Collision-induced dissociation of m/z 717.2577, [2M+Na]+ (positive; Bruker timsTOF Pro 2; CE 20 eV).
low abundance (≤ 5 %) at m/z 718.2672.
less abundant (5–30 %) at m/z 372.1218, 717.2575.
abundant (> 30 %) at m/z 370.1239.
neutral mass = 347.1337
formula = C14H25N3O3S2
rdbe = 4
